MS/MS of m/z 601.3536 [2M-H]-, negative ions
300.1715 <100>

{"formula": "C17H23N3O2", "smiles": "CC(C)(CNC(=O)c1cnc2cc[nH]c2c1)C1CCOCC1", "instrument": "Bruker timsTOF Pro 2", "collision_energy": "60 eV"}
